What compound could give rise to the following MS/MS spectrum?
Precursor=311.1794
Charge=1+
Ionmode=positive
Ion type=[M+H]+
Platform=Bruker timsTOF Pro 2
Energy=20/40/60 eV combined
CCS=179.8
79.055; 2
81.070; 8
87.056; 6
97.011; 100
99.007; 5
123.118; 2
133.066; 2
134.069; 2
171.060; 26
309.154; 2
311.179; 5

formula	C16H26N2O2S
smiles	CC(CO)(NCC(=O)NCc1cccs1)C1CCCCC1
